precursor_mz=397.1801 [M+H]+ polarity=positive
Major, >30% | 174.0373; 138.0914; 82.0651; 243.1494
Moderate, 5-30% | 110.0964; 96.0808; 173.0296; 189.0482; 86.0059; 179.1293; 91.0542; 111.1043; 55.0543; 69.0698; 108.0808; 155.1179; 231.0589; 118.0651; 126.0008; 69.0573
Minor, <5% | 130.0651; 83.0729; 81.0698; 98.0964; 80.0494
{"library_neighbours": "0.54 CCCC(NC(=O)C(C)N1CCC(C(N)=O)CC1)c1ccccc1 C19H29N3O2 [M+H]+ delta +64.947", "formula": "C20H24N6OS", "smiles": "O=C(CN1CCC(Cn2ccnn2)CC1)NC(c1ccccc1)c1nccs1", "instrument": "Orbitrap ID-X", "collision_energy": "60% (normalized)"}
